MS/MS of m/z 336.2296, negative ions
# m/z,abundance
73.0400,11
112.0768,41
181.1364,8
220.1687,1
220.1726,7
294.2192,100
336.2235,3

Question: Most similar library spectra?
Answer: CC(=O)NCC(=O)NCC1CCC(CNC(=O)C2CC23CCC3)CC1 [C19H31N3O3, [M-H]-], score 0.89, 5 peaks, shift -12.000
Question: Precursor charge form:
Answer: [M-H]-
Question: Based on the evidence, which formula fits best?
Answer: C18H31N3O3
Question: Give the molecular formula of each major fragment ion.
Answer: 294.2192 C16H28N3O2-, 220.1726 C14H22NO-, 181.1364 C10H17N2O-, 112.0768 C6H10NO-, 73.0400 C2H5N2O-
Question: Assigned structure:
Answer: O=C(CNC(C)=O)NCC1CCC(CNC(=O)C2(C)CCC2)CC1
Question: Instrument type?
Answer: Bruker timsTOF Pro 2
Question: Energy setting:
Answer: 40 eV
Question: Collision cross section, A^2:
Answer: 184.0
